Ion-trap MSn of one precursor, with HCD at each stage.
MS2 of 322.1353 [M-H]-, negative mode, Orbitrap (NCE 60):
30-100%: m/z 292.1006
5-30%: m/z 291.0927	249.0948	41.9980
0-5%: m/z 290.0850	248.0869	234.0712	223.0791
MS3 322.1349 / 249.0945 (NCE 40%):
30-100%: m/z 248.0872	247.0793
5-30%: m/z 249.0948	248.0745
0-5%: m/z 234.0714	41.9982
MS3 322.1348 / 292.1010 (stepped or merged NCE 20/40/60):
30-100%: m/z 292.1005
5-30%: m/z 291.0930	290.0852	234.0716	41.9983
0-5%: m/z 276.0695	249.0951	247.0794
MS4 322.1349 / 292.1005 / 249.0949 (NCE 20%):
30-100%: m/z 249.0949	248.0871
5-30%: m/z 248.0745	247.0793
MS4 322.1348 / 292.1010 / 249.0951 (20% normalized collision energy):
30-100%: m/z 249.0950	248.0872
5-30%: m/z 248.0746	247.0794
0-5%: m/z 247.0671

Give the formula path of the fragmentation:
C19H17FN3O-, minus C2H5N2O gives C17H12FN-
C19H17FN3O-, minus CH4N gives C18H13FN2O-, minus CHNO gives C17H12FN-
C19H17FN3O-, minus CH4N gives C18H13FN2O-, minus CHNO gives C17H12FN-
State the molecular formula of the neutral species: C19H18FN3O. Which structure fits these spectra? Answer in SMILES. CNCc1ccc(-c2[nH]c3cc(F)cc4c3c2CCNC4=O)cc1. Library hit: Rucaparib.
